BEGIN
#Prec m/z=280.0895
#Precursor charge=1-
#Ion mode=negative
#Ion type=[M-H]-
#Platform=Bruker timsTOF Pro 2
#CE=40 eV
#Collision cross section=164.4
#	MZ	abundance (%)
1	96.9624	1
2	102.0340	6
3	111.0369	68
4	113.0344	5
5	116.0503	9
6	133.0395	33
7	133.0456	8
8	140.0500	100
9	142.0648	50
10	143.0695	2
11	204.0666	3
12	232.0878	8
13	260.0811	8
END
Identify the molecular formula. C16H12FN3O. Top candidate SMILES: N#Cc1ccc(C2(C(=O)Nc3ccncc3F)CC2)cc1.
